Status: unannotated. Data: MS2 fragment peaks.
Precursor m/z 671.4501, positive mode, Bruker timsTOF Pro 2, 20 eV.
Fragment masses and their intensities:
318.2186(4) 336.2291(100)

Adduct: [2M+H]+
Formula: C18H29N3O3
Smiles: COc1cnccc1C(C)NC(=O)N(C)CC1(O)CCCCCC1
